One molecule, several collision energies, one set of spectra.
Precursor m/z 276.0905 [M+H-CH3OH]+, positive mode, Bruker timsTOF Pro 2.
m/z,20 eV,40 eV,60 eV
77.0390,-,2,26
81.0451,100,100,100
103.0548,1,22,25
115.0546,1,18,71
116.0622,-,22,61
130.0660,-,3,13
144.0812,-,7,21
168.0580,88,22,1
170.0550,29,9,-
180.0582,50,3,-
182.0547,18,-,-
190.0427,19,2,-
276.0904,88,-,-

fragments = 190.0427 C11H9ClN+; 180.0582 C10H11ClN+; 168.0580 C9H11ClN+; 144.0812 C10H10N+; 130.0660 C9H8N+; 116.0622 C9H8+; 115.0546 C9H7+; 103.0548 C8H7+
formula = C15H18ClN3O2
name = N-[1-(4-chlorophenyl)-1-methoxypropan-2-yl]-2-(1H-pyrazol-1-yl)acetamide
smiles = COC(c1ccc(Cl)cc1)C(C)NC(=O)Cn1cccn1
